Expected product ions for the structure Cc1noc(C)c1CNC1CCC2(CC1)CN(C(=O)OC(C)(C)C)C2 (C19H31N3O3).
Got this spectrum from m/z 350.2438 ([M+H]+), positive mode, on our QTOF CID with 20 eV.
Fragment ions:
dominant (over 30%): m/z 110.0607, 294.1820
intermediate (5 to 30%): m/z 185.1290, 241.1919, 350.2444, 250.1920
minor (up to 5%): m/z 68.0505, 141.1392, 153.1394, 168.1024
